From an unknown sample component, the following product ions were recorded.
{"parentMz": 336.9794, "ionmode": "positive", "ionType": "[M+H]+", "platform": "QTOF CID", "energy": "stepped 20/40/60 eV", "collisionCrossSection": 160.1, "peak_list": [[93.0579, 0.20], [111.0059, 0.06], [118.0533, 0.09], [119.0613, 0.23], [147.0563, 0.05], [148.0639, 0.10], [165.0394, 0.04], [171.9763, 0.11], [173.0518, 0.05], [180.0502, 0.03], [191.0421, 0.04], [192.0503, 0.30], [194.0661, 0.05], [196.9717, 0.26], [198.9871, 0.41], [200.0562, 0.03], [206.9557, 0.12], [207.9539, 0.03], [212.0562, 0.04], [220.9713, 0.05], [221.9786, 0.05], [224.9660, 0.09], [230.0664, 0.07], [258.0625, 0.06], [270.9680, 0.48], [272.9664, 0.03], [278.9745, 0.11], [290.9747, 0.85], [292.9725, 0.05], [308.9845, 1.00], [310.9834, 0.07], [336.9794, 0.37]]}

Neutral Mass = 335.9721
Fragments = 308.9845 C10H9BrF3N2O+, 290.9747 C10H7BrF3N2+, 270.9680 C10H6BrF2N2+, 206.9557 C8H4BrN2+, 198.9871 C7H8BrN2+
Formula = C11H8BrF3N2O2
Rdbe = 7
Smiles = O=C1CN(C(=O)CC(F)(F)F)c2cc(Br)ccc2N1
